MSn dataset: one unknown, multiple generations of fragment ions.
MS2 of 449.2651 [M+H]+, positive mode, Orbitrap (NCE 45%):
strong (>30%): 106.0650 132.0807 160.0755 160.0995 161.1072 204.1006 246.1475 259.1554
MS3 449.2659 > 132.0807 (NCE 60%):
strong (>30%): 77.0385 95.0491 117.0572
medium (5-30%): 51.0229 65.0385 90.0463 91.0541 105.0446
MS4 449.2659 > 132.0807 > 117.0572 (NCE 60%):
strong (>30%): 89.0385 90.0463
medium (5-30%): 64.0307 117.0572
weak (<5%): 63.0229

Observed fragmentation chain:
C25H33N6O2+ -(C16H23N5O2)-> C9H10N+ -(CH3)-> C8H7N+
Predicted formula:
C25H32N6O2
SMILES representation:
Cc1cc(C)nc(-n2nc(C(C)(C)C)cc2OCC(=O)N2CCN(c3ccccc3)CC2)n1
